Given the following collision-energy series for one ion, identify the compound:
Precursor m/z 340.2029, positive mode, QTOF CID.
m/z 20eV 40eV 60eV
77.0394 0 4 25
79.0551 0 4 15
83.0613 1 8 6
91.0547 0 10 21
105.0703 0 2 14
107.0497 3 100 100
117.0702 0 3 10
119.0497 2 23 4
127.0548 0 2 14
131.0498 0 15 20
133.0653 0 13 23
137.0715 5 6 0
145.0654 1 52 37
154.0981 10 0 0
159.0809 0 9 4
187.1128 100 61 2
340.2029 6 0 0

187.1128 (C13H15O+) dominates at low energy and 107.0497 (C7H7O+) at high energy.
Adduct: [M+H]+
Formula: C20H25N3O2
Smiles: Cc1cnn(CCC(=O)NC2CC3(CCCC3)Oc3ccccc32)c1
Name: N-{3,4-dihydrospiro[1-benzopyran-2,1'-cyclopentan]-4-yl}-3-(4-methyl-1H-pyrazol-1-yl)propanamide
